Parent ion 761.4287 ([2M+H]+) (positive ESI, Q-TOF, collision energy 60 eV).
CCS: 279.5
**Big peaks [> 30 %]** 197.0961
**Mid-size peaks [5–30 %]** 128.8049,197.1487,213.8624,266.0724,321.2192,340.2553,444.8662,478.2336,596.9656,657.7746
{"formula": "C23H28N2O3", "precursor_ion": "C46H57N4O6+", "fragments": "197.0961 C14H13O+", "smiles": "O=C(c1coc(C2CCOCC2)n1)N1CC2(CCCCC2)C1c1ccccc1"}
